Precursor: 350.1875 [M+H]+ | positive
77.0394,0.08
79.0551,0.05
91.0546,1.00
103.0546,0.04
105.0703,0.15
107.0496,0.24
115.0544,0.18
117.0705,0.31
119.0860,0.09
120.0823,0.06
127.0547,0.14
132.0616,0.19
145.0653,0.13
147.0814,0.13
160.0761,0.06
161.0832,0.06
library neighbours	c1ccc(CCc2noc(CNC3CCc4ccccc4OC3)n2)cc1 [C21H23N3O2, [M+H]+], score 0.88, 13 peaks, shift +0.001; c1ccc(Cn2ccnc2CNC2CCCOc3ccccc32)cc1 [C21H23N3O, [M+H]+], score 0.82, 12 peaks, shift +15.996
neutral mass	349.1790
formula	C21H23N3O2
fragments	147.0814 C10H11O+, 145.0653 C10H9O+, 127.0547 C10H7+, 117.0705 C9H9+, 115.0544 C9H7+, 107.0496 C7H7O+, 105.0703 C8H9+, 91.0546 C7H7+
diagnostic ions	91.0546 = benzyl/tropylium, 77.0394 = phenyl
smiles	N(Cc1nc(Cc2ccccc2C)no1)C1CCc2ccccc2OC1
instrument	Bruker timsTOF Pro 2
collision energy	60 eV
ccs	186.3
